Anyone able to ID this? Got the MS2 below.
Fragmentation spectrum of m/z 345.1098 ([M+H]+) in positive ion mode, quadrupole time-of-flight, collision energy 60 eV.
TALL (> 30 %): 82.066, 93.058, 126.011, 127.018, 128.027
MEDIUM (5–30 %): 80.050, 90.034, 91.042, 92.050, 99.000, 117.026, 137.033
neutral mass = 344.1016
precursor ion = C15H17ClF3N4+
fragments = 128.027 C6H7ClN+, 126.011 C6H5ClN+, 117.026 C4H3F2N2+, 90.034 C6H4N+, 82.066 C5H8N+
formula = C15H16ClF3N4
rdbe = 8
groups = tertiary amine; pyridine; piperidine; imidazole; trifluoromethyl; aryl chloride
smiles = FC(F)(F)c1cnc(C2CCN(Cc3cncc(Cl)c3)CC2)[nH]1
